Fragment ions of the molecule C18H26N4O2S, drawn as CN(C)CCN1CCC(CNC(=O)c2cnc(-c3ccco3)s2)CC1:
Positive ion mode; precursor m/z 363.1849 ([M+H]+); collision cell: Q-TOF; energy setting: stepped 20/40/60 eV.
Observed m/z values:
<72.0813, 7> C4H10N+
<124.1126, 5> C8H14N+
<150.0015, 42> C7H4NOS+
<152.0169, 2> C7H6NOS+
<167.1185, 2> C9H15N2O+
<177.9966, 57> C8H4NO2S+
<275.0858, 3> C14H15N2O2S+
<318.1283, 100> C16H20N3O2S+
<363.1855, 70> C18H27N4O2S+
CCS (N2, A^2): 189.8
